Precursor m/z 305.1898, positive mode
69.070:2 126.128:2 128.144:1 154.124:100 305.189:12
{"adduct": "[M+H]+", "formula": "C14H28N2O3S", "precursor_ion": "C14H29N2O3S+", "fragments": "154.124 C9H16NO+", "name": "N-[1-(ethanesulfonyl)propan-2-yl]-2,6-dimethylazepane-1-carboxamide", "smiles": "CCS(=O)(=O)CC(C)NC(=O)N1CC(C)CCCC1C", "instrument": "Bruker timsTOF Pro 2", "collision_energy": "20 eV", "ccs": "169.3"}
